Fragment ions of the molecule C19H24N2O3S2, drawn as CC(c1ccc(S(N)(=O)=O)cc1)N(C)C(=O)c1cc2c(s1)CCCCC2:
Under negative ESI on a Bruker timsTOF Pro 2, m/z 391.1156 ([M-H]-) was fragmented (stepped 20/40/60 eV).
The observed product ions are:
high (> 30 %)	391.117 [C19H23N2O3S2-],182.028 [C8H8NO2S-],118.067
mid (5–30 %)	151.059 [C9H11S-]
CCS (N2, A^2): 205.0
